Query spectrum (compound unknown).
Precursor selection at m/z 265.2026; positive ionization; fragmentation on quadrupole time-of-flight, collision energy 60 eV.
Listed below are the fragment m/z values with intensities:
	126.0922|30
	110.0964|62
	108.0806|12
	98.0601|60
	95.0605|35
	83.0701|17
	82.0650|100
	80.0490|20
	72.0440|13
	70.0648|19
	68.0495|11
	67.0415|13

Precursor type [M+H]+; M(neutral) = 265.2026 - 1.0073 = 264.1953 Da.
Only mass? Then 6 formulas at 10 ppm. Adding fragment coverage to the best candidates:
C14H24N4O +1.2 ppm, 96%
C11H25FN4O2 -3.1 ppm, 8%
C12H29N2O2P -5.1 ppm, 11%
C7H21FN10 +7.0 ppm, 71%
Since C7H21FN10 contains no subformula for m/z 126.0922, and C14H24N4O yields C7H12NO+, the latter is preferred.
Highest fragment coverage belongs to C14H24N4O, which deviates by +1.2 ppm and has RDBE 5.
How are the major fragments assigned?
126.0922 C7H12NO+, loss of C7H13N3
110.0964 C7H12N+, loss of C7H13N3O
98.0601 C5H8NO+, loss of C9H17N3
95.0605 C5H7N2+, loss of C9H18N2O
82.0650 C5H8N+, loss of C9H17N3O
Confirmed: Cc1nccn1CCCN1CCCC1C(=O)N(C)C (C14H24N4O).
